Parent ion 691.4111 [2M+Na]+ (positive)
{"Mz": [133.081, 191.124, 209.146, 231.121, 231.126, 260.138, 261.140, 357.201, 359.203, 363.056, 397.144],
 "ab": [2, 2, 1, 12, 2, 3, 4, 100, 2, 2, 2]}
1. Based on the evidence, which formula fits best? C16H26N6O2
2. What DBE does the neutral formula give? 7
3. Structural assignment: c1nnc(CC2(O)CCCN(Cc3nc(CC(C)C)no3)C2)n1C
4. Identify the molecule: 3-[(4-methyl-4H-1,2,4-triazol-3-yl)methyl]-1-{[3-(2-methylpropyl)-1,2,4-oxadiazol-5-yl]methyl}piperidin-3-ol
5. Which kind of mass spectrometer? Bruker timsTOF Pro 2
6. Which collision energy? 40 eV
7. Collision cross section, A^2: 251.3
